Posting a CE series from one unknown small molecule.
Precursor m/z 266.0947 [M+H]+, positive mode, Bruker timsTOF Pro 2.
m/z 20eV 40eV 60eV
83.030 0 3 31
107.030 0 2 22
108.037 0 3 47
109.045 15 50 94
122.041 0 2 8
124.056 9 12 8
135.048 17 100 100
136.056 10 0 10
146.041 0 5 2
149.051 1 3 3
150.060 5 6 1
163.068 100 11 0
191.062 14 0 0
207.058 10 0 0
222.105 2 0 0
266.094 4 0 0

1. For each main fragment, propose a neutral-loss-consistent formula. 207.058 C10H8FN2O2+, 191.062 C10H8FN2O+, 163.068 C9H8FN2+, 109.045 C7H6F+, 108.037 C7H5F+, 107.030 C7H4F+
2. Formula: C12H12FN3O3
3. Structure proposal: CNC(=O)Cn1c(Cc2ccc(F)cc2)noc1=O
